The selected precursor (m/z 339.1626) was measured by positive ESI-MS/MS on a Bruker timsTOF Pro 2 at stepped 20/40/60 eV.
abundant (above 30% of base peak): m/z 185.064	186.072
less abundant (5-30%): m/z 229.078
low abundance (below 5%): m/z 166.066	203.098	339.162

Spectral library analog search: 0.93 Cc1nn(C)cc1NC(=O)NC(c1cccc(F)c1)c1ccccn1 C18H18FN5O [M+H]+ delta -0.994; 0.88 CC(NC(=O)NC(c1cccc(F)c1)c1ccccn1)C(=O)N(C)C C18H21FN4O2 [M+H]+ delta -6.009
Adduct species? [M+H]+
Formulas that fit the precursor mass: C11H26N6O2S2 (-1.6 ppm), C13H27ClN4O2S (+3.0 ppm), C19H19FN4O (+3.1 ppm), C12H27N4O3PS (+3.5 ppm); 46 CHNOPSFCl formulas within 10 ppm
Neutral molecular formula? C19H19FN4O
What's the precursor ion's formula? C19H20FN4O+
Annotate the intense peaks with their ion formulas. 229.078 C13H10FN2O+; 203.098 C12H12FN2+; 186.072 C12H9FN+; 185.064 C12H8FN+
Which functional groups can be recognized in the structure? urea, benzene ring, pyridine, aryl fluoride
Candidate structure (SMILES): O=C(NCCn1cccc1)NC(c1ccc(F)cc1)c1ccccn1
